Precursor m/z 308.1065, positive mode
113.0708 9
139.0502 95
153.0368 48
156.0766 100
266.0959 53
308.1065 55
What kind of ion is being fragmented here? [M+H]+. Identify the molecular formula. C14H17N3O3S. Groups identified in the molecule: amide, ketone, methoxy, thiophene, pyrazole. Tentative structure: COc1nn(C)cc1C(=O)NCCc1ccc(C(C)=O)s1. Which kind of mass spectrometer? Orbitrap ID-X. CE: 15% (normalized).
